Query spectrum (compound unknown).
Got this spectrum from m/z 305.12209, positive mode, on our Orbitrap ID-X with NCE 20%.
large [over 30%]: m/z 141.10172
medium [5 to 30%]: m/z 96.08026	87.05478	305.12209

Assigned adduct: [M+H]+. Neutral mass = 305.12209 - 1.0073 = 304.1148 Da.
Elemental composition C12H15F3N4O2 (+0.3 ppm, RDBE 6), picked from 22 formulas within 5 ppm.
Given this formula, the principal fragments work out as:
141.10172 C7H13N2O+, loss of C5H3F3N2O
96.08026 C6H10N+, loss of C6H6F3N3O2
87.05478 C3H7N2O+, loss of C9H9F3N2O
Cleavage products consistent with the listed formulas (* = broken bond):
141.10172 *C1CCN(CC(N)=O)CC1
96.08026 *CN1CCC(*)CC1
Assigned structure NC(=O)CN1CCC(Oc2nccc(C(F)(F)F)n2)CC1; molecular formula C12H15F3N4O2.
